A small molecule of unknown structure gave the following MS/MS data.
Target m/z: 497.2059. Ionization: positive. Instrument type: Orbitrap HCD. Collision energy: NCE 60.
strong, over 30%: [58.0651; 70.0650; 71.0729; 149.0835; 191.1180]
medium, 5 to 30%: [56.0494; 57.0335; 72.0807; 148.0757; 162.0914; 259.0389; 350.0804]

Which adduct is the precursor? [M+H]+. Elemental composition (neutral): C25H29ClN6O3. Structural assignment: CCC(=O)Nc1cccc(Oc2nc(Nc3ccc(N4CCN(C)CC4)cc3OC)ncc2Cl)c1.
